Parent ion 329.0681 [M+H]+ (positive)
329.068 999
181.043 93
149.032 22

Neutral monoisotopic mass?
328.0606
Which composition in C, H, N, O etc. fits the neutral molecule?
C13H11F3N4OS
MS2 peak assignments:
181.043 C8H9N2OS+
In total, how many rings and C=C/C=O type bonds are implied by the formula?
9
Molecular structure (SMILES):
O=C(Nc1nc2c(s1)CCCC2)c1nccc(C(F)(F)F)n1
Instrument:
Orbitrap ID-X
Energy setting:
20% (normalized)
